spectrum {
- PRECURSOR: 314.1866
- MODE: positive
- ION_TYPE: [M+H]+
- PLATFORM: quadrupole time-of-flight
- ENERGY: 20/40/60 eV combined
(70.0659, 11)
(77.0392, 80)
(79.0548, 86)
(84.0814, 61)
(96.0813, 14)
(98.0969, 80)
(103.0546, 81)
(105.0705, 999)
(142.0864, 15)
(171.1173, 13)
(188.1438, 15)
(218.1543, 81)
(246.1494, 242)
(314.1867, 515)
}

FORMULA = C18H23N3O2
SMILES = c1cccc(CCOCC(=O)N2CCCC(n3ccnc3)C2)c1
NAME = 1-[3-(1H-imidazol-1-yl)piperidin-1-yl]-2-(2-phenylethoxy)ethan-1-one
